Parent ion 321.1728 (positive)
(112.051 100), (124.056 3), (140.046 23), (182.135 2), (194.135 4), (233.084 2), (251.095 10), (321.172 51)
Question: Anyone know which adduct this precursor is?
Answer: [M+H]+
Question: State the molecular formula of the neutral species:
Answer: C16H21FN4O2
Question: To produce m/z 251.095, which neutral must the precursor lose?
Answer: C5H10
Question: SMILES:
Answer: Cn1cnn(CC(=O)N(CC(C)(C)C)c2ccc(F)cc2)c1=O
Question: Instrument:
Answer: Bruker timsTOF Pro 2
Question: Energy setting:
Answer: stepped 20/40/60 eV
Question: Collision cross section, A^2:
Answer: 172.9
